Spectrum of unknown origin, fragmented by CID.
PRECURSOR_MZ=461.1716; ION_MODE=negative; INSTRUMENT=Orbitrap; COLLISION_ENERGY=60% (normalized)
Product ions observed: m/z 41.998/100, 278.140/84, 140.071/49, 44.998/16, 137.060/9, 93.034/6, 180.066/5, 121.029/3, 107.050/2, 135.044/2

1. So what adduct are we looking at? [M+HCOO]-
2. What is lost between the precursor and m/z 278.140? C8H6FNO3
3. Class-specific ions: 41.998 = cyanate
4. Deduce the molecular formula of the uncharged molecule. C22H25FN2O5
5. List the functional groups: amide, methoxy, carbamate, benzene ring, aryl fluoride
6. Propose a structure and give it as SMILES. COc1ccc(C(=O)NC2CCCC(OC(=O)Nc3ccc(F)cc3)C2)c(OC)c1
